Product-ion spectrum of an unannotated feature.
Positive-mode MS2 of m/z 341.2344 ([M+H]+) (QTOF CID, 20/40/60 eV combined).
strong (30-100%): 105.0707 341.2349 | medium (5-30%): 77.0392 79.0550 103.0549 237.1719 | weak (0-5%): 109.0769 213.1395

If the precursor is [M+H]+, then M = 341.2344 - 1.0073 = 340.2271 Da.
There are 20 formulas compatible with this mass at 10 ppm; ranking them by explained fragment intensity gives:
C20H28N4O +2.4 ppm, 95%
C17H29FN4O2 -1.0 ppm, 93%
C18H33N2O2P -2.5 ppm, 93%
Tied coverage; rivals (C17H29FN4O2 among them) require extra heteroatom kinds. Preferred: C20H28N4O, +2.4 ppm, RDBE 9.
Working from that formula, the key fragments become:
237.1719 C12H21N4O+, loss of C8H8
105.0707 C8H9+, loss of C12H20N4O
103.0549 C8H7+, loss of C12H22N4O
79.0550 C6H7+, loss of C14H22N4O
77.0392 C6H5+, loss of C14H24N4O; phenyl
Putative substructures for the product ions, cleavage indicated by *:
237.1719 *n1nc(C)c(CCC(=O)N2CCC(N)C2)c1C
105.0707 *Cc1ccc(C)cc1
103.0549 *Cc1ccc(C)cc1
79.0550 *c1ccc(*)cc1
The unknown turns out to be 1-[(3R)-3-aminopyrrolidin-1-yl]-3-{3,5-dimethyl-1-[(4-methylphenyl)methyl]-1H-pyrazol-4-yl}propan-1-one; its formula is C20H28N4O and its SMILES is Cc1ccc(Cn2nc(C)c(CCC(=O)N3CCC(N)C3)c2C)cc1.
